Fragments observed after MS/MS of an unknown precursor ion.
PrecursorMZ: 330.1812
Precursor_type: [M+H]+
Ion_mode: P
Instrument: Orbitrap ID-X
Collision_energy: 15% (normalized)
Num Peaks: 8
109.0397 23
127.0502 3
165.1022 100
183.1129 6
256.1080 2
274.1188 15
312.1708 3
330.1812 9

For [M+H]+ the neutral molecule weighs 330.1812 - 1.0073 = 329.1739.
Only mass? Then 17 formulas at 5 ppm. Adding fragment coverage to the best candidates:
C18H23N3O3 -0.1 ppm, 100%
C11H23N9OS -2.1 ppm, 93%
C12H24N7O2P +3.1 ppm, 88%
Top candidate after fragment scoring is C18H23N3O3 at -0.1 ppm with RDBE 9.
Fragment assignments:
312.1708 C18H22N3O2+, loss of water (H2O)
274.1188 C14H16N3O3+, loss of butene (C4H8)
165.1022 C9H13N2O+, loss of C9H11NO2
109.0397 C5H5N2O+, loss of C13H19NO2
Formula C18H23N3O3 - structure C(C)(C)(C)n1ncc(C(=O)NCC(C(=O)O)c2ccccc2)c1C.
Positional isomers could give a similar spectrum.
